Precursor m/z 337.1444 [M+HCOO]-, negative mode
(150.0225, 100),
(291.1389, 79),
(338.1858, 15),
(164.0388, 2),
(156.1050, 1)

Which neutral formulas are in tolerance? C12H21F5O2 (+0.1 ppm), C12H24N2O4S (+1.8 ppm), C17H21FO3 (-4.4 ppm), C18H19F3 (+7.9 ppm); 24 CHNOPSFCl formulas within 10 ppm
What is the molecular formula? C12H24N2O4S
Canonical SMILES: CC(C)CCC(=O)NCCS(=O)(=O)N1CCOCC1
Which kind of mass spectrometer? Bruker timsTOF Pro 2
Collision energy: 20 eV
Collision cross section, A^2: 178.9
